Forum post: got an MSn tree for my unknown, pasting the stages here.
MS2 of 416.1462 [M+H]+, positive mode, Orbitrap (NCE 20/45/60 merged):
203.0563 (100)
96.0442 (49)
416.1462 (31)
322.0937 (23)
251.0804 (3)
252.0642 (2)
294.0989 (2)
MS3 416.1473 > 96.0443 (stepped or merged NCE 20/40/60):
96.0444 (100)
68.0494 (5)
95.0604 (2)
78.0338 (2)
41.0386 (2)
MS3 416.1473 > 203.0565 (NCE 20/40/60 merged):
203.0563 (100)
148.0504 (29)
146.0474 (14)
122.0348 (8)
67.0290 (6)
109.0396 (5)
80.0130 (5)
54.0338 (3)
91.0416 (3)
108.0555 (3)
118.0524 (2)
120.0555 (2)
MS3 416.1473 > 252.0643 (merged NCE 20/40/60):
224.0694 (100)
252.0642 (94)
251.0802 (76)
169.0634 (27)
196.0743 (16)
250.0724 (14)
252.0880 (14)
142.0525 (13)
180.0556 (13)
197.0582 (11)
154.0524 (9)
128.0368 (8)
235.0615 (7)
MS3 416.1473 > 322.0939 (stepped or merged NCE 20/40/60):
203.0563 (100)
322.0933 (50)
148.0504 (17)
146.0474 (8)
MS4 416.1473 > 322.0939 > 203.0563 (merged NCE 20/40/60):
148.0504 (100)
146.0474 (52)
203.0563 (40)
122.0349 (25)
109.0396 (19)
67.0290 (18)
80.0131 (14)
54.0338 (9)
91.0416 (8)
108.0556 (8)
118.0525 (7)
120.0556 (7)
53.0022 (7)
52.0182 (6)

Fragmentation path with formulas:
C21H18N7O3+ -(C12H11N3O)-> C9H7N4O2+
C21H18N7O3+ -(C5H6N2)-> C16H12N5O3+ -(C7H5NO)-> C9H7N4O2+
{"formula": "C21H17N7O3", "smiles": "Cc1c(C(=O)Nc2cccc(C(=O)Nc3ccncc3)c2)cnn1-c1ccc(=O)[nH]n1"}
